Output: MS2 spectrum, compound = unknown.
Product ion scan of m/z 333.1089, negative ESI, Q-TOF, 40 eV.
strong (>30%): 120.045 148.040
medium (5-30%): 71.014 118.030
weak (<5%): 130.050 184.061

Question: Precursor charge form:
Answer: [M-H]-
Question: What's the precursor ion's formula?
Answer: C16H17N2O6-
Question: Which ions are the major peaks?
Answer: 148.040 C8H6NO2-; 130.050 C5H8NO3-; 120.045 C7H6NO-; 118.030 C7H4NO-; 71.014 C3H3O2-
Question: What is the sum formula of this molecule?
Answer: C16H18N2O6
Question: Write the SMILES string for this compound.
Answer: O=C(O)C1COCCN1C(=O)CCN1C(=O)COc2ccccc21
